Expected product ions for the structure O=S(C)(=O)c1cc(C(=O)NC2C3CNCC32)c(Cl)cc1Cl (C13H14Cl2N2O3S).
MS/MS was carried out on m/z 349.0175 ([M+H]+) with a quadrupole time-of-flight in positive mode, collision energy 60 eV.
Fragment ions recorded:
```
143.9533 = 0.50
159.9474 = 0.10
160.9550 = 0.03
171.9487 = 1.00
187.9433 = 0.06
188.9505 = 0.03
250.9326 = 0.16 [C8H5Cl2O3S+]
```
CCS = 172.1
